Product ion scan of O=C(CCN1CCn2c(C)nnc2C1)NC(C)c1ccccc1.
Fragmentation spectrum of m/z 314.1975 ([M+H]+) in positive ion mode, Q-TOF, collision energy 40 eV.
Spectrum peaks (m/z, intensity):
151.0988 100 C7H11N4+
123.0927 81 C7H11N2+
105.0708 77 C8H9+
138.0910 30 C8H12NO+
210.1357 21 C9H16N5O+
96.0565 14 C4H6N3+
193.1090 12 C9H13N4O+
95.0612 12 C5H7N2+
96.0816 9 C6H10N+
82.0655 7 C5H8N+
125.0833 7 C5H9N4+
137.0836 6 C6H9N4+
192.1245 6 C9H14N5+
110.0728 5 C5H8N3+
122.0722 5 C6H8N3+
79.0548 4 C6H7+
110.0610 4 C6H8NO+
77.0391 4 C6H5+
103.0556 4 C8H7+
70.0653 4 C4H8N+
Collision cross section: 166.8
